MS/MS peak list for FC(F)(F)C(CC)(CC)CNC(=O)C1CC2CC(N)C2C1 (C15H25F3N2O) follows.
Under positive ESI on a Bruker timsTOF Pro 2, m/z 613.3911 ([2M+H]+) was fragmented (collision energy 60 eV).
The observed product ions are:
x = [307.1990,290.1731,170.1158,153.0895,95.0863,93.0704]
int = [22,100,2,14,13,3]
Ion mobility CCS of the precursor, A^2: 247.0
